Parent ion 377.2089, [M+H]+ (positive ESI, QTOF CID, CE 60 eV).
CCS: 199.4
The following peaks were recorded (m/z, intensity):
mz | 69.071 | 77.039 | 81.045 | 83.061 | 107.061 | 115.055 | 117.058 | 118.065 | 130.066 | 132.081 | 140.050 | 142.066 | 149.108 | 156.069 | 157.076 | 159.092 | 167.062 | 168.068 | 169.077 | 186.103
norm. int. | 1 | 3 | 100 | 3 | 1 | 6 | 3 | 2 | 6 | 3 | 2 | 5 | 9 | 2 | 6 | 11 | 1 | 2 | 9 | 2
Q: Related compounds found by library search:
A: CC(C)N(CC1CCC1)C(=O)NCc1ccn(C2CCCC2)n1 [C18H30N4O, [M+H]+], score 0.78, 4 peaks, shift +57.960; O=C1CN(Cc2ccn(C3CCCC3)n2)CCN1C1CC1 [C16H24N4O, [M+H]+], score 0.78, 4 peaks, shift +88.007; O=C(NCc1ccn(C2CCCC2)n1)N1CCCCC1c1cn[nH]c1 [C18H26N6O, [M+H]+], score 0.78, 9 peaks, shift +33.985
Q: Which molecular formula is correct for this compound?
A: C21H24N6O
Q: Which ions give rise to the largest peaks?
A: 169.077 C11H9N2+; 159.092 C10H11N2+; 81.045 C4H5N2+
Q: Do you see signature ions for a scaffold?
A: 77.039 = phenyl
Q: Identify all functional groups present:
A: urea, benzene ring, pyrazole
Q: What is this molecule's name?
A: N-[(1-cyclopentyl-1H-pyrazol-3-yl)methyl]-1-phenyl-1H,4H,5H,6H-pyrrolo[3,4-c]pyrazole-5-carboxamide
Q: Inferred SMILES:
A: O=C(NCc1ccn(C2CCCC2)n1)N1Cc2cnn(-c3ccccc3)c2C1
